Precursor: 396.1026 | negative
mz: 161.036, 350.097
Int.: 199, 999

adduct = [M+HCOO]-
neutral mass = 351.1041
candidate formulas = C19H17N3O2S (+0.7 ppm), C14H18ClN7S (+3.1 ppm), C16H15F6NO (-3.9 ppm), C24H14FNO (-4.4 ppm), C12H21ClF3NO5 (-4.7 ppm); 46 CHNOPSFCl formulas within 5 ppm
formula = C19H17N3O2S
fragments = 350.097 C19H16N3O2S-, 161.036 C8H5N2O2-
rdbe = 13
smiles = c12sc(-n3cccc3)c(C(=O)Nc3cccc(C(N)=O)c3)c1CCC2
instrument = Orbitrap ID-X
collision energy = NCE 20%
